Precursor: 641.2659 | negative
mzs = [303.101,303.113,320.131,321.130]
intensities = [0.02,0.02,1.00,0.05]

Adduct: [2M-H]-
Formula: C13H19N7OS
Precursor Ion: C26H37N14O2S2-
Instrument: Bruker timsTOF Pro 2
Collision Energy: 20 eV
Ccs: 236.1
